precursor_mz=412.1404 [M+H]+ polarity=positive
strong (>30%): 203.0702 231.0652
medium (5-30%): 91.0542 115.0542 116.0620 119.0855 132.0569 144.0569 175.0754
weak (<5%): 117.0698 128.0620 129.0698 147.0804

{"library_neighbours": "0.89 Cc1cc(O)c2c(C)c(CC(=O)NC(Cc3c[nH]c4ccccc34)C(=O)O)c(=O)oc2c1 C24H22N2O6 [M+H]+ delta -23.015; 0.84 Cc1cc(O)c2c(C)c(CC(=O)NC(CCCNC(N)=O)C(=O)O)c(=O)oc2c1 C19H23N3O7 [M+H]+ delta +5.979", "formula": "C22H21NO7", "precursor_ion": "C22H22NO7+", "class": "Carboxylic acids and derivatives / Amino acids, peptides, and analogues", "smiles": "Cc1cc(O)c2c(C)c(CC(=O)NC(Cc3ccc(O)cc3)C(=O)O)c(=O)oc2c1", "name": "EiM07-29502", "instrument": "Orbitrap ID-X, MSn scans merged into one pseudo-MS2", "collision_energy": "NCE 15/20/40/60 merged"}
